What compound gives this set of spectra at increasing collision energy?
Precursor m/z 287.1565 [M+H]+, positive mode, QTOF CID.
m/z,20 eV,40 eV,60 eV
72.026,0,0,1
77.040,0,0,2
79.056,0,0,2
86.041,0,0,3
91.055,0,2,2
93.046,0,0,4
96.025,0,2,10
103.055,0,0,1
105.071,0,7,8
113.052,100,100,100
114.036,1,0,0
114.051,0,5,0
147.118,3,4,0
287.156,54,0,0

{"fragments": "113.052 C5H6FN2+", "formula": "C17H19FN2O", "smiles": "CC(C)Cc1ccc(CC(=O)Nc2ccncc2F)cc1"}
